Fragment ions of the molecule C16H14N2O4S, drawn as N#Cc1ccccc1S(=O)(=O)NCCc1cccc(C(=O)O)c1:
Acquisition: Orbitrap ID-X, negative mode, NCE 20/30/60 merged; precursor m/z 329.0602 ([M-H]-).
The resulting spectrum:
63.9619:70 64.9697:103 91.0547:64 92.0500:61 102.0344:131 116.0500:56 117.0214:43 117.0453:122 118.0293:150 135.0445:236 181.0070:197 184.0430:86 221.1077:81 265.0975:47 285.0696:81 329.0595:999
